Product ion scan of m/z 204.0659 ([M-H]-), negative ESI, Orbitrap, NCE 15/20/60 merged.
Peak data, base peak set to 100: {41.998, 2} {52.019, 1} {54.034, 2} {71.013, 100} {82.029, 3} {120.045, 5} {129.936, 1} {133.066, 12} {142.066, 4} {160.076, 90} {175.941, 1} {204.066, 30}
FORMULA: C11H11NO3
SMILES: O=C(O)C1CCN1C(=O)c1ccccc1
